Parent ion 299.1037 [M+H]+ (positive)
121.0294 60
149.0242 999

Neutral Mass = 298.0954
Formula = C16H14N2O4
Fragments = 149.0242 C8H5O3+, 121.0294 C7H5O2+
Rdbe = 11
Smiles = CC1CN(C(=O)c2cccc3c2OCO3)c2cccnc2O1
Instrument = Bruker timsTOF Pro 2
Collision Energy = 40 eV
Ccs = 165.7
